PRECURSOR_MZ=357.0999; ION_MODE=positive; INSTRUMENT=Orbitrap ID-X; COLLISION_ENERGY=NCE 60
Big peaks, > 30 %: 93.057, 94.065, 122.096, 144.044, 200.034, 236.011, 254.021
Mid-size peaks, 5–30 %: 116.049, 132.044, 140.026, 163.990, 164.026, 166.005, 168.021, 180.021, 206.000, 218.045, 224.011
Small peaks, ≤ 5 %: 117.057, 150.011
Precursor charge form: [M+H]+
Based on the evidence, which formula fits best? C19H17ClN2O3
Calculated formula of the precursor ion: C19H18ClN2O3+
Chemical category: Benzene and substituted derivatives / Anilides
Structure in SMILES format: CCN(C(=O)c1c(O)c2c(Cl)cccc2n(C)c1=O)c1ccccc1
Title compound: Laquinimod
